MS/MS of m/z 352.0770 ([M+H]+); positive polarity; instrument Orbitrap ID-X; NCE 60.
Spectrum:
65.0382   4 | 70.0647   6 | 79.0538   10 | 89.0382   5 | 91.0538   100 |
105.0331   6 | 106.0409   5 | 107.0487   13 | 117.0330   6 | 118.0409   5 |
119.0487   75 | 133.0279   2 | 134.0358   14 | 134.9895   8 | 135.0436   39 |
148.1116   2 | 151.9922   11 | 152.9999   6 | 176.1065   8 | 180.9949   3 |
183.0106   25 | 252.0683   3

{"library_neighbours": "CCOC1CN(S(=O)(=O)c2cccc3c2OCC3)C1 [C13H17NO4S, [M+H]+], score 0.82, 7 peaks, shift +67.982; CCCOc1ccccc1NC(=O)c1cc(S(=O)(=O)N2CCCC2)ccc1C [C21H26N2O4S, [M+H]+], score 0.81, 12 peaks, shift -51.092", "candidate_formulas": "C11H17ClF3NO6 (+0.2 ppm), C10H18ClN7OS2 (-1.6 ppm), C15H17N3O3S2 (-4.0 ppm); 53 CHNOPSFCl formulas within 5 ppm", "formula": "C15H17N3O3S2", "smiles": "Cc1ccc(C(=O)Nc2nccs2)cc1S(=O)(=O)N1CCCC1"}
